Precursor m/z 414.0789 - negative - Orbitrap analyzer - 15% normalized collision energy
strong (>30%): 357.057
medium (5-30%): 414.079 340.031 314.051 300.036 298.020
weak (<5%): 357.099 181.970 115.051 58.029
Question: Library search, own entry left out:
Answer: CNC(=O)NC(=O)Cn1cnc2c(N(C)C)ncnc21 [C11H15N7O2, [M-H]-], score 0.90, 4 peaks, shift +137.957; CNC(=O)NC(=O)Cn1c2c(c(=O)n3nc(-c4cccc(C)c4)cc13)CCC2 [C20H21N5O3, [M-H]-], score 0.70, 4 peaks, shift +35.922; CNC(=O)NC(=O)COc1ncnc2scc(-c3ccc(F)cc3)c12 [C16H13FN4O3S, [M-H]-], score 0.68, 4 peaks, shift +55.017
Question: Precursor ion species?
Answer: [M-H]-
Question: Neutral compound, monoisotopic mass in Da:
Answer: 415.0870
Question: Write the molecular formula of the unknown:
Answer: C19H18ClN5O2S
Question: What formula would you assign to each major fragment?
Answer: 357.057 C17H14ClN4OS-
Question: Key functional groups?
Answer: amide, imide, urea, thioether, benzene ring, aryl chloride
Question: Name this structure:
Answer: N-({[5-benzyl-4-(4-chlorophenyl)-4H-1,2,4-triazol-3-yl]sulfanyl}acetyl)-N'-methylurea
Question: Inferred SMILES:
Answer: CNC(=O)NC(=O)CSc1nnc(Cc2ccccc2)n1-c1ccc(Cl)cc1
